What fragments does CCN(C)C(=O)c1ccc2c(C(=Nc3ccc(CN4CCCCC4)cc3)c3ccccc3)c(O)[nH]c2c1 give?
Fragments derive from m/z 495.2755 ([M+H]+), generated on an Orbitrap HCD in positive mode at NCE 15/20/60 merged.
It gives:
strong (>30%): 58.0287 86.0600 104.0495 248.0712 307.1449 410.1864
medium (5-30%): 220.0763 221.0840 249.0789
weak (<5%): 192.0812 222.0919 281.1207
